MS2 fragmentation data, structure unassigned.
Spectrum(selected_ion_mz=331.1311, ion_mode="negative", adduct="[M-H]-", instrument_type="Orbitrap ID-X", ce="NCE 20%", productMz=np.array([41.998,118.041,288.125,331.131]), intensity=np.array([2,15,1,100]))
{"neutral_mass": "332.1386", "precursor_ion": "C18H15N6O-", "fragments": "118.041 C6H4N3-", "formula": "C18H16N6O", "rdbe": "14", "groups": "amide; benzene ring; pyridine; pyrazole", "smiles": "Cc1cc(C)n(-c2ccc(NC(=O)c3[nH]nc4ncccc34)cc2)n1"}
